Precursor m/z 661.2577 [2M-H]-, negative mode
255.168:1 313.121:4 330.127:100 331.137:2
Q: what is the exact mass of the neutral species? 331.1332
Which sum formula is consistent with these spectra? C17H18FN3O3
Which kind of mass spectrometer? Bruker timsTOF Pro 2
Collision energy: 40 eV
CCS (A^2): 270.2
